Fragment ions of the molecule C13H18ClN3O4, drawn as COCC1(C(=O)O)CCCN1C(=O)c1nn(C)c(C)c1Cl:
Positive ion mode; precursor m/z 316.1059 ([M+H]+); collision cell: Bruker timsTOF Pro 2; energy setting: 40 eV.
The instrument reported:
|ProductMz|rel. int.|Ion|
|:---|:---|:---|
|82.065|3|C5H8N+|
|114.092|7|C6H12NO+|
|157.017|100|C6H6ClN2O+|
|203.106|2||
|284.080|7|C12H15ClN3O3+|
Ion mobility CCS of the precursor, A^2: 168.0
